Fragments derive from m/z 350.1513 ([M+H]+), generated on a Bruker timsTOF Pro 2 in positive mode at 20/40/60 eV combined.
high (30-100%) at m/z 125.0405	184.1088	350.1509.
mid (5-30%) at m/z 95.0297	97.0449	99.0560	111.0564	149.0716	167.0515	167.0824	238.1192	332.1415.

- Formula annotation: C17H20FN3O4
- Structure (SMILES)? Cn1cc(OC2COCC2NC(=O)CCOc2ccccc2F)cn1
